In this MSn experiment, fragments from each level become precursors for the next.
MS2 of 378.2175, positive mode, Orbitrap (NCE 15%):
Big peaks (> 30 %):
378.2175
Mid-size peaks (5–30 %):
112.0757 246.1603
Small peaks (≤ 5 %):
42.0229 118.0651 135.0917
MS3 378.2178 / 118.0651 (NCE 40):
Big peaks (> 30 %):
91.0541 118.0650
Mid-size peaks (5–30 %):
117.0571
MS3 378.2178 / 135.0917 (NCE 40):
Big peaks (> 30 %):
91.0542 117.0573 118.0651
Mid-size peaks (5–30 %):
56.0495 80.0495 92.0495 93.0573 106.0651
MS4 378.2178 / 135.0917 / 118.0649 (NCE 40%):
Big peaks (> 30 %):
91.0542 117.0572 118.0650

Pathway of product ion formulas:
C23H28N3O2+, minus C15H20N2O2 gives C8H8N+
C23H28N3O2+, minus C15H17NO2 gives C8H11N2+, minus H3N gives C8H8N+
Ion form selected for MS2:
[M+H]+
MolecularFormula:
C23H27N3O2
Candidate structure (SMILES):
O=C(NC1CC1c1cccnc1)C1CCN(C(=O)CCc2ccccc2)CC1
